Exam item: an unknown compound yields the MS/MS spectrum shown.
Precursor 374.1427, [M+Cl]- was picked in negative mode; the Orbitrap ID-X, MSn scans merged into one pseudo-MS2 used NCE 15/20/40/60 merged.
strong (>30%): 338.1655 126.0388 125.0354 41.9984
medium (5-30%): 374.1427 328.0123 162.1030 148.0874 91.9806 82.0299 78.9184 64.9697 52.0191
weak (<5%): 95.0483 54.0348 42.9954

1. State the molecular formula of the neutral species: C15H25N5O2S
2. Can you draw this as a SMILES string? C1CCN(S(=O)(=O)N2CC(c3n[nH]c(C)n3)C(C3CC3)C2)CC1
